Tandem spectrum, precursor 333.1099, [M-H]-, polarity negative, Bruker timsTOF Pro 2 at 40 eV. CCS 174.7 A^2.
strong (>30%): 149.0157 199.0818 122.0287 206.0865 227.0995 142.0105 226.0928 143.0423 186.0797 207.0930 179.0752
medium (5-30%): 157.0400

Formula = C14H20F2N2O3S
Precursor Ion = C14H19F2N2O3S-
Groups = amide; aniline nitrogen; sulfonamide; benzene ring; aryl fluoride
Smiles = CCCCC(=O)Nc1cc(NS(=O)(=O)CCC)c(F)cc1F
